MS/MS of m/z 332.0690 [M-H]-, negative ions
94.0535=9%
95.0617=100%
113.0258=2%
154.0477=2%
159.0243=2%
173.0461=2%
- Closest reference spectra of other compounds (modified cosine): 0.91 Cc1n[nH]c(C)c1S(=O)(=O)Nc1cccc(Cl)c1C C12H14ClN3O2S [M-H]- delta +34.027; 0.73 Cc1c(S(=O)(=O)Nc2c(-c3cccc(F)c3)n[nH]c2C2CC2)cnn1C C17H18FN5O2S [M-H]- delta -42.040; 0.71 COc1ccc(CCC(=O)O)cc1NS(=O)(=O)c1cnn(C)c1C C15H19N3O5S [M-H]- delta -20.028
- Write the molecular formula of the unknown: C13H14F3N3O2S
- Which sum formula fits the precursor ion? C13H13F3N3O2S-
- Unsaturation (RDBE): 7
- Canonical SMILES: Cc1ccc(C(F)(F)F)cc1NS(=O)(=O)c1c(C)n[nH]c1C
- Proper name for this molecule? 3,5-dimethyl-N-[2-methyl-5-(trifluoromethyl)phenyl]-1H-pyrazole-4-sulfonamide
- MS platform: Bruker timsTOF Pro 2
- Which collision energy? 60 eV
- Collision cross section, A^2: 165.5
